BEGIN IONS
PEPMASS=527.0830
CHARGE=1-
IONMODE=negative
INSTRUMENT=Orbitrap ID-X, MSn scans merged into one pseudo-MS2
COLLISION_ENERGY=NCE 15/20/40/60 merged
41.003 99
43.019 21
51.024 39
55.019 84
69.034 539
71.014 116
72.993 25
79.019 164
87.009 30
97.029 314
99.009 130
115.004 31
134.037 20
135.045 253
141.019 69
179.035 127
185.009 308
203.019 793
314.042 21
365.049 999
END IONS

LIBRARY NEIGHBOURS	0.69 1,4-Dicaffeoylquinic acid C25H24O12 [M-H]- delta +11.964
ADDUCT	[M-H]-
FORMULA	C25H20O13
CLASS	Tetracarboxylic acids and derivatives
GROUPS	carboxylic acid, ester, phenol, benzene ring
NAME	(2S,3R,4R)-3,4-bis[[(E)-3-(3,4-dihydroxyphenyl)prop-2-enoyl]oxy]-3,4-dihydro-2H-pyran-2,6-dicarboxylic acid
SMILES	O=C(C=Cc1ccc(O)c(O)c1)OC1C=C(C(=O)O)OC(C(=O)O)C1OC(=O)C=Cc1ccc(O)c(O)c1
REPORTED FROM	Ipomoea batatas
